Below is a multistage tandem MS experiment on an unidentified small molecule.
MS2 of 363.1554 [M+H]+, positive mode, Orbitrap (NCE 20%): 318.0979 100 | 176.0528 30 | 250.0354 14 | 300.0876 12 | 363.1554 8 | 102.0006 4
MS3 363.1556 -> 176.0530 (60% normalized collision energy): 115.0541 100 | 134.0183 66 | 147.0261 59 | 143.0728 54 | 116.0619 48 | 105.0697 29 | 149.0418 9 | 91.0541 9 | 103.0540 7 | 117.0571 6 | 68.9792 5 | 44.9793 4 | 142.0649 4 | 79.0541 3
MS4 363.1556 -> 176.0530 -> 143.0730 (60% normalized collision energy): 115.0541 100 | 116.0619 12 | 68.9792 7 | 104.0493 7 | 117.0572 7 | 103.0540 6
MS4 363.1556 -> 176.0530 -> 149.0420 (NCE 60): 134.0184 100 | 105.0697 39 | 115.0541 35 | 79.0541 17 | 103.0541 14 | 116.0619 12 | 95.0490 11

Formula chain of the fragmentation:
C19H27N2OS2+ -(C9H17NOS)-> C10H10NS+ -(HS)-> C10H9N+
C19H27N2OS2+ -(C9H17NOS)-> C10H10NS+ -(CHN)-> C9H9S+
Identify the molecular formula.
C19H26N2OS2
Any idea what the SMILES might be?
C1CCC(SCC(=O)NCC(c2csc3ccccc23)N(C)C)C1
